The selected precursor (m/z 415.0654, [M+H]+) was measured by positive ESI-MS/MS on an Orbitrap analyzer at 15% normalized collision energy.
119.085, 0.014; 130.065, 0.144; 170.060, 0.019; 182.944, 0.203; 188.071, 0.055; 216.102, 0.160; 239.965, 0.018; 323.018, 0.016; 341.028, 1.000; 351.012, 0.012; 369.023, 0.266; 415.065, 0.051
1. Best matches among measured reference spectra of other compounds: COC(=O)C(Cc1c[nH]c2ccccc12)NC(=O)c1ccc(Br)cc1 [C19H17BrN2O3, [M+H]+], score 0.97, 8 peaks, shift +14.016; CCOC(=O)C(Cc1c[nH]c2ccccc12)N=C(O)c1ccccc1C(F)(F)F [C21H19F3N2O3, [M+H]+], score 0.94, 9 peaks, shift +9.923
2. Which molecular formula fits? C20H19BrN2O3
3. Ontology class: Benzene and substituted derivatives
4. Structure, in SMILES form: CCOC(=O)C(Cc1c[nH]c2ccccc12)NC(=O)c1ccccc1Br
